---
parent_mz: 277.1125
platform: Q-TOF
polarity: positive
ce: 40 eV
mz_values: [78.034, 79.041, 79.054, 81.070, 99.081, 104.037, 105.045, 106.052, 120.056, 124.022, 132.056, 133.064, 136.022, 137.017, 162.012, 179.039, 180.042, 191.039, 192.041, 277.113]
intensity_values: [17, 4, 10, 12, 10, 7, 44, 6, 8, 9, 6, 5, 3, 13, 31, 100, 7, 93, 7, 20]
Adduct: [M+H]+
Formula: C13H16N4OS
Smiles: c1ccc(-c2nnc(NCC3CCOCC3)s2)nc1
Name: N-[(oxan-4-yl)methyl]-5-(pyridin-2-yl)-1,3,4-thiadiazol-2-amine
